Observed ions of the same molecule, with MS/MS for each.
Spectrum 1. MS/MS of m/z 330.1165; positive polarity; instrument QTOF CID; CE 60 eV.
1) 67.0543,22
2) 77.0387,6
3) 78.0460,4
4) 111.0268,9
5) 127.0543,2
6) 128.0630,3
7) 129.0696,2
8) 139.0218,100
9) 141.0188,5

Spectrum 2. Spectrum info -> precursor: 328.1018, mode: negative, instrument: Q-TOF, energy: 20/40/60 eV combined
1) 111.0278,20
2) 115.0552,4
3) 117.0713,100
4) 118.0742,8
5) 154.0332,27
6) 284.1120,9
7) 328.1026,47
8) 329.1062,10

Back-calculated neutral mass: 329.1092 from 330.1165 as [M+H]+, 329.1091 from 328.1018 as [M-H]-.
- Which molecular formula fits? C18H19NO3S
- Formula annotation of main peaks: from the [M+H]+ precursor, 139.0218 C7H7OS+, 128.0630 C10H8+, 111.0268 C6H7S+, 78.0460 C6H6+, 77.0387 C6H5+
- Suggested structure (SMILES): c1cccc(C2CN(C(=O)c3cc(C)c(C)s3)CC2C(=O)O)c1
